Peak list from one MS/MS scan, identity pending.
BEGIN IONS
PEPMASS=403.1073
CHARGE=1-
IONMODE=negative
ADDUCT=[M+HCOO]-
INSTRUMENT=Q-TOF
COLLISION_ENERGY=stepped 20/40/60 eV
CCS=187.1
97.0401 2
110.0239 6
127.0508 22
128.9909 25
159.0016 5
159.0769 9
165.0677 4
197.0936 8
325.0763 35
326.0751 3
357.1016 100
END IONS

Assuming [M+HCOO]-, what neutral mass results? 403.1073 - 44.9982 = 358.1091 Da.
With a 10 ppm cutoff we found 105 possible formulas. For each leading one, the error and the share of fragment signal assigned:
C14H16F2N4O5 +0.6 ppm, 100%
C16H20ClFN2O4 -1.3 ppm, 100%
C18H19N2O4P +2.4 ppm, 100%
C17H18N4O3S -2.4 ppm, 100%
Fragments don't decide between C16H20ClFN2O4 and C14H16F2N4O5 here. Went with C16H20ClFN2O4 (-1.3 ppm, RDBE 7).
My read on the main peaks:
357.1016 C16H19ClFN2O4-, loss of formic acid from the adduct (CH2O2)
325.0763 C15H15ClFN2O3-, loss of C2H6O3
159.0769 C6H11N2O3-, loss of C11H10ClFO3
128.9909 C6H3ClF-, loss of C11H18N2O6
127.0508 C5H7N2O2-, loss of C12H14ClFO4
Here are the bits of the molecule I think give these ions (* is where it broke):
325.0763 *C(=O)CNC(=O)C(C)NC1CCOC1c1ccc(Cl)c(F)c1
159.0769 *NC(C)C(=O)NCC(=O)OC
128.9909 *c1ccc(Cl)c(F)c1
127.0508 *NC(C)C(=O)NCC(*)=O
Formula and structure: C16H20ClFN2O4; COC(=O)CNC(=O)C(C)NC1CCOC1c1ccc(Cl)c(F)c1
